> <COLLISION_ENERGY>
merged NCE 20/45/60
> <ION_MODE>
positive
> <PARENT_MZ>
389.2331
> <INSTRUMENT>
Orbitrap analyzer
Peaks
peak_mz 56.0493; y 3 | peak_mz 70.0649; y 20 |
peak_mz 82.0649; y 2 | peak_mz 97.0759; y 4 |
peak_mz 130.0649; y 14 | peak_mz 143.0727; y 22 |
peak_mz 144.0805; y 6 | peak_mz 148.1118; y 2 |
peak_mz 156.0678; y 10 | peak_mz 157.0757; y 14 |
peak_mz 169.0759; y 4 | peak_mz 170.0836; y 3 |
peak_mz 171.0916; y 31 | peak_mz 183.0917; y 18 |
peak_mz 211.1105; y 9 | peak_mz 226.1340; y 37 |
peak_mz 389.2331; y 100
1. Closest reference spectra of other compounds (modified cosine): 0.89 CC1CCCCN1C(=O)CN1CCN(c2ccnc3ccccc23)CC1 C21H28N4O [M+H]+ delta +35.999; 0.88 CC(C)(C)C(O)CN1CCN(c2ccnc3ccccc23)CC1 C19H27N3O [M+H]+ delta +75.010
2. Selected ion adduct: [M+H]+
3. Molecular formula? C24H28N4O
4. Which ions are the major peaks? 226.1340 C14H16N3+, 183.0917 C12H11N2+, 171.0916 C11H11N2+, 157.0757 C10H9N2+, 156.0678 C10H8N2+, 143.0727 C10H9N+, 130.0649 C9H8N+, 70.0649 C4H8N+
5. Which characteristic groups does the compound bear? amide, tertiary amine, benzene ring, pyridine, piperazine
6. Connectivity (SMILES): C1CN(CC(=O)Nc2c(C)cc(C)cc2C)CCN1c1ccnc2ccccc12
